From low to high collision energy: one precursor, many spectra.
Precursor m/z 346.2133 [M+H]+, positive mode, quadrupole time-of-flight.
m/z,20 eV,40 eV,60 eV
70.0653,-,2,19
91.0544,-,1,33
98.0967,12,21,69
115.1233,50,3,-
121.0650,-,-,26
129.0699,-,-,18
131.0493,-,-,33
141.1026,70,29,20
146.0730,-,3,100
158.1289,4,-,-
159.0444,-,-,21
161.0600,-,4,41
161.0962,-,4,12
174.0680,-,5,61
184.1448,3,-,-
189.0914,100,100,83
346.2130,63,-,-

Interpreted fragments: 189.0914 C12H13O2+, 161.0962 C11H13O+, 161.0600 C10H9O2+, 159.0444 C10H7O2+, 141.1026 C7H13N2O+, 131.0493 C9H7O+, 129.0699 C10H9+, 121.0650 C8H9O+
Anyone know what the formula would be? C19H27N3O3
Proposed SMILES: COc1ccc2oc(C(C)NC(=O)NC3CCN(C)CC3)c(C)c2c1
